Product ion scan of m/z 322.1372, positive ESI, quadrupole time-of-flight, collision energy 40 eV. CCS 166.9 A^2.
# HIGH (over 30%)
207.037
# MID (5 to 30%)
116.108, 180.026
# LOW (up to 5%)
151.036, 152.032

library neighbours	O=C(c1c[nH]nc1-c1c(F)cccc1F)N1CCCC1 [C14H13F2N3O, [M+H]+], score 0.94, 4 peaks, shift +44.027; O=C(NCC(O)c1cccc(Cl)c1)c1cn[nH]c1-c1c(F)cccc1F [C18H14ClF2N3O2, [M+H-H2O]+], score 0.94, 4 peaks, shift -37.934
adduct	[M+H]+
formula	C16H17F2N3O2
smiles	CC1COCCN(C(=O)c2c[nH]nc2-c2c(F)cccc2F)C1
